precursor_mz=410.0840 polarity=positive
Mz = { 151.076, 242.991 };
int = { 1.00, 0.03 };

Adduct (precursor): [M+H]+. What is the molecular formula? C19H20ClNO5S. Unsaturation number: 10. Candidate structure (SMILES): COc1ccc(CNC(=O)C2(S(=O)(=O)c3ccc(Cl)cc3)CC2)cc1OC. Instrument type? Bruker timsTOF Pro 2. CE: 20 eV. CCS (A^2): 192.2.
